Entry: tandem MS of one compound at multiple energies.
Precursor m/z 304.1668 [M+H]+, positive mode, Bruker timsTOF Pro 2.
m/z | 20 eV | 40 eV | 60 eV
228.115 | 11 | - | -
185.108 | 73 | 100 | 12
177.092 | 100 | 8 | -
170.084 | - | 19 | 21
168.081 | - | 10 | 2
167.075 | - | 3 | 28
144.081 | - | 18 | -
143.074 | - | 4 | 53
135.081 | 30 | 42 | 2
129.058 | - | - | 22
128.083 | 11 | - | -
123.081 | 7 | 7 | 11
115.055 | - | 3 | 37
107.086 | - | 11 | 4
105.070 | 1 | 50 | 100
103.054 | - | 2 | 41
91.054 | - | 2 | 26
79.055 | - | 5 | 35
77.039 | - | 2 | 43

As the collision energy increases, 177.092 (C11H13O2+) gives way to 105.070 (C8H9+) as the dominant ion.
1. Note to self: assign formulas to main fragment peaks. 228.115 C13H14N3O+, 177.092 C11H13O2+, 144.081 C10H10N+, 135.081 C9H11O+, 129.058 C9H7N+, 128.083 C5H10N3O+, 123.081 C8H11O+, 115.055 C9H7+
2. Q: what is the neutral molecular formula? C16H21N3O3
3. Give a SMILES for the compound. Cc1cc(C)cc(OCCC(=O)NC(C)c2nc(C)no2)c1
4. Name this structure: 3-(3,5-dimethylphenoxy)-N-[1-(3-methyl-1,2,4-oxadiazol-5-yl)ethyl]propanamide
